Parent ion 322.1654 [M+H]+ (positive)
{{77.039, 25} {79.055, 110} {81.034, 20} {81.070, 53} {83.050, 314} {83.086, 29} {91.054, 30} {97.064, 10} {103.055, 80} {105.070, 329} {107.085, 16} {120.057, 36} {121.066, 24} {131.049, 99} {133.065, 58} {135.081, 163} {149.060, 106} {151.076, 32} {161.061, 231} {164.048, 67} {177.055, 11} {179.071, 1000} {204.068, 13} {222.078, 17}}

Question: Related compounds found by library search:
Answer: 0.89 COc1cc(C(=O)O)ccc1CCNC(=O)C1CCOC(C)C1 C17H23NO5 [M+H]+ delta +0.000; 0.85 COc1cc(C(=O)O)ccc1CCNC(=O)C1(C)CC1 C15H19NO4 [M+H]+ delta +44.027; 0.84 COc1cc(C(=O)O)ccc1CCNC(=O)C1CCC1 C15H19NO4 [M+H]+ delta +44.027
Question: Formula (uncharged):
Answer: C17H23NO5
Question: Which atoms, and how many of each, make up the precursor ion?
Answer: C17H24NO5+
Question: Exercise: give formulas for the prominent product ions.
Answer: 179.071 C10H11O3+; 161.061 C10H9O2+; 149.060 C9H9O2+; 135.081 C9H11O+; 131.049 C9H7O+; 105.070 C8H9+; 83.050 C5H7O+; 79.055 C6H7+
Question: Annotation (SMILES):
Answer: c1(OC)cc(C(=O)O)ccc1CCNC(=O)C1CC(C)OC1C
Question: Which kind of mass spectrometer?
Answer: Bruker timsTOF Pro 2
Question: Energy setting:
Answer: 40 eV
Question: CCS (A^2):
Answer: 177.1
